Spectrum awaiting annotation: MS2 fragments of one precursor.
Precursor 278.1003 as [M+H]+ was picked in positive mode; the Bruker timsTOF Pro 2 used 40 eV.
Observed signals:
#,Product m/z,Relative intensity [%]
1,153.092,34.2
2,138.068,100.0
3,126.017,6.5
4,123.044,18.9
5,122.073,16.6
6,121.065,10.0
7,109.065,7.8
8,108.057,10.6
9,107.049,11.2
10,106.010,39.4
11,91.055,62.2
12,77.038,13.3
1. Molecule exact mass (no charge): 277.0926
2. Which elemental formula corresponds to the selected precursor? C12H15F3NO3+
3. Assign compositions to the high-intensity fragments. 153.092 C9H13O2+, 122.073 C8H10O+, 121.065 C8H9O+, 108.057 C7H8O+, 107.049 C7H7O+, 106.010 C3H2F2NO+, 91.055 C7H7+, 77.038 C6H5+
4. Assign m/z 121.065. C8H9O+
5. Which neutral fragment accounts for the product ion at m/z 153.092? C3H2F3NO
6. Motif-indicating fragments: 77.038 = phenyl
7. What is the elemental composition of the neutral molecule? C12H14F3NO3
8. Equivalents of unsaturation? 5
9. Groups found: amide, methoxy, benzene ring, trifluoromethyl
10. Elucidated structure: COc1cc(C(=O)NCC(F)(F)F)cc(OC)c1C
